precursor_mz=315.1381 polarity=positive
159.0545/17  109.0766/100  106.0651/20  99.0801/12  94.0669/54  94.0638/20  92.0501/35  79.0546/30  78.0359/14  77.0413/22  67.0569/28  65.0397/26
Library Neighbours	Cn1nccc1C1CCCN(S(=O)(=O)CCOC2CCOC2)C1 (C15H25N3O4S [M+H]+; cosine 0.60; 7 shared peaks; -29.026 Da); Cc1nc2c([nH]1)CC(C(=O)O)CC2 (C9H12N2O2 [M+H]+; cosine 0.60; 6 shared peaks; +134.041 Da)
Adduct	[M+H]+
Candidate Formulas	C14H22N2O4S (+2.5 ppm), C10H21F2N4O3P (-3.5 ppm), C16H23ClO4 (+7.4 ppm), C18H14N6 (+9.0 ppm); 47 CHNOPSFCl formulas within 10 ppm
Formula	C14H22N2O4S
Fragments	109.0766 C6H9N2+, 99.0801 C6H11O+, 79.0546 C6H7+, 77.0413 C3H9S+, 65.0397 C5H5+
Smiles	COC1(c2noc(CS(=O)(=O)C3CCCC3)n2)CCCC1
Instrument	Bruker timsTOF Pro 2
Collision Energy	60 eV
Ccs	179.3
